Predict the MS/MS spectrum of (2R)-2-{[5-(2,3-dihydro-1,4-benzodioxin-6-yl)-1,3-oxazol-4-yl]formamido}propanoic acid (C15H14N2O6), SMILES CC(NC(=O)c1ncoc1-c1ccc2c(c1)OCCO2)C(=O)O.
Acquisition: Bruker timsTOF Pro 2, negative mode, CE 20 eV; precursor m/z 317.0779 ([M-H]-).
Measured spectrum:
mz,intensity,formula
317.0780,999,C15H13N2O6-
273.0879,243,C14H13N2O4-
245.0565,551,C12H9N2O4-
232.0616,210,C12H10NO4-
230.0452,68,C12H8NO4-
202.0509,731,C11H8NO3-
174.0196,77,C9H4NO3-
Collision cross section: 174.9
